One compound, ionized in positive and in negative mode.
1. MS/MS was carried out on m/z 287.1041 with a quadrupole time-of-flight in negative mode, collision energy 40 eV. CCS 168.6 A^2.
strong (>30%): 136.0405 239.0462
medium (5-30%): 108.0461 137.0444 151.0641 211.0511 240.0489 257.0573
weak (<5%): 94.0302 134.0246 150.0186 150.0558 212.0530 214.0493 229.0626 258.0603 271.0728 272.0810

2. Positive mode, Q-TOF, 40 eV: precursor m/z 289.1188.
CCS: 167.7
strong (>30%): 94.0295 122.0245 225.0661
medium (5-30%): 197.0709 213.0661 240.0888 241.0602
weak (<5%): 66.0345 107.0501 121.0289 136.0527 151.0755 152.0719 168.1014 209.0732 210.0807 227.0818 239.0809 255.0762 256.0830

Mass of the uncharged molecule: 288.1114 from 287.1041 as [M-H]-; 288.1115 from 289.1188 as [M+H]+.
Q: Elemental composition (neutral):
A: C15H16N2O4
Q: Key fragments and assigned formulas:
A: from the [M+H]+ precursor, 240.0888 C14H12N2O2+, 225.0661 C13H9N2O2+, 213.0661 C12H9N2O2+, 122.0245 C6H4NO2+, 94.0295 C5H4NO+
Q: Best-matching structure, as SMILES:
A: COc1cc(C)c(NC(=O)c2cccnc2O)cc1OC
